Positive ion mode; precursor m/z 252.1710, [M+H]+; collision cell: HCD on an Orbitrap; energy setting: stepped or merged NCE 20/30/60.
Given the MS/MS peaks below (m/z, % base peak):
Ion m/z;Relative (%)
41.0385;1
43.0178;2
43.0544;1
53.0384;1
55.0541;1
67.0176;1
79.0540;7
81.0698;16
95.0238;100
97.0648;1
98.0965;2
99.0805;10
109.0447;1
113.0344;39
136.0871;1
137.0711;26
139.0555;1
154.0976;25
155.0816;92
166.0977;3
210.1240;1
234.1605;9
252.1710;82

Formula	C13H21N3O2
Fragments	154.0976 C7H12N3O+; 137.0711 C7H9N2O+; 99.0805 C6H11O+; 95.0238 C4H3N2O+; 81.0698 C6H9+
Smiles	CC(C)n1ccc(C(=O)NCC2CCCCO2)n1
